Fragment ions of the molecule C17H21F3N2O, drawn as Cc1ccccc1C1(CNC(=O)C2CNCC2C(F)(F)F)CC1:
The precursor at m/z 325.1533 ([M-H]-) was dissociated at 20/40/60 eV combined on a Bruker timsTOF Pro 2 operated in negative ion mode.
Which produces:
[91.030,3.3%] = C5H3N2-
[92.013,16.8%] = C5H2NO-
[94.031,4.5%] = C5H4NO-
[107.036,3.8%] = C6H5NO-
[119.025,5.4%]
[120.032,4.4%]
[140.038,18.5%]
[208.086,4.3%]
[221.110,3.6%]
[223.121,2.7%]
[265.135,100.0%] = C17H17N2O-
[285.141,18.7%] = C17H18FN2O-
[305.151,10.2%]
Ion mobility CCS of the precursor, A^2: 175.2
